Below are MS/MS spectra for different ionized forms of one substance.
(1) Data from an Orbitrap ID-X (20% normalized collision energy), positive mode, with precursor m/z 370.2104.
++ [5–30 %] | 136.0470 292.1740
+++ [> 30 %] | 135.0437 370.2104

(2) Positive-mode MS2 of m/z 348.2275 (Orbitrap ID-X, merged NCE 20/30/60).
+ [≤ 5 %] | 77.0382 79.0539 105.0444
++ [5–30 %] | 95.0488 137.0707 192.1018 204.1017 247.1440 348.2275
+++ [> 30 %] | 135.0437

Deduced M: 347.2212 from 370.2104 as [M+Na]+, 347.2202 from 348.2275 as [M+H]+.
FORMULA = C19H29N3O3
FRAGMENTS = from the [M+Na]+ precursor, 135.0437 C8H7O2+
SMILES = CCN(CC)C(=O)CN1CCCN(C(=O)c2ccccc2OC)CC1
